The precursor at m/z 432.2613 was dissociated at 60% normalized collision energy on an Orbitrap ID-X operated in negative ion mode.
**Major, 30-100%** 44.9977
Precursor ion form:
[M+HCOO]-
Formula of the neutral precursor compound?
C21H33N5O2
Which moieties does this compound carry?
amide, tertiary amine, piperidine, pyrazole
SMILES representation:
Cc1nc(CN2CCC(CNC(=O)c3cn(C)nc3C(C)(C)C)CC2)oc1C
